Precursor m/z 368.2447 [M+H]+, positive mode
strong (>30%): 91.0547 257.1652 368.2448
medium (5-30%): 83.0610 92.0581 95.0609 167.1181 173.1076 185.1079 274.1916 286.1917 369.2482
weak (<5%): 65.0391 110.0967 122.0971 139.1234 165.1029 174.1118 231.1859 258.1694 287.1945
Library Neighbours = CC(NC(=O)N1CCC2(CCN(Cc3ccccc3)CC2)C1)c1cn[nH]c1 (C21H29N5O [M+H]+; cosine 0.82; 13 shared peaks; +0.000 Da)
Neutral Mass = 367.2372
Formula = C21H29N5O
Precursor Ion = C21H30N5O+
Smiles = Cc1n[nH]cc1CNC(=O)N1CCC2(CCN(Cc3ccccc3)CC2)C1
Instrument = Bruker timsTOF Pro 2
Collision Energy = stepped 20/40/60 eV
Ccs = 196.1
